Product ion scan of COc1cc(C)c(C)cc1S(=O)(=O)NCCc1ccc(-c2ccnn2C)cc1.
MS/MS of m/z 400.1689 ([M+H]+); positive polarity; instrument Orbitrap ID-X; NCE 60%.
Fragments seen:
**HIGH (over 30%)** 172.0995 [C11H12N2+], 157.0759 [C10H9N2+]
**MID (5 to 30%)** 200.1182 [C12H14N3+], 185.1073 [C12H13N2+], 171.0917 [C11H11N2+], 151.0752, 144.0807, 133.0759, 123.0803 [C8H11O+], 107.0854 [C8H11+], 105.0698 [C8H9+], 79.0541 [C6H7+]
**LOW (up to 5%)** 131.0728, 130.0650, 120.0569 [C8H8O+], 91.0541 [C7H7+]
